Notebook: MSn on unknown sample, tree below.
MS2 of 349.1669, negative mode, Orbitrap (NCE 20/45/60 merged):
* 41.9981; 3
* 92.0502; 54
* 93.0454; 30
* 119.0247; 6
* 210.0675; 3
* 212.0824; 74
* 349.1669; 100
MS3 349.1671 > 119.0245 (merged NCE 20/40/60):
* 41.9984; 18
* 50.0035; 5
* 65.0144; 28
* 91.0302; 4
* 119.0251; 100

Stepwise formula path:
C20H21N4O2- -(C14H18N2O)-> C6H3N2O-
adduct	[M-H]-
formula	C20H22N4O2
smiles	O=C(Nc1cccnc1)c1ccc(NC(=O)C2CC23CCNCC3)cc1
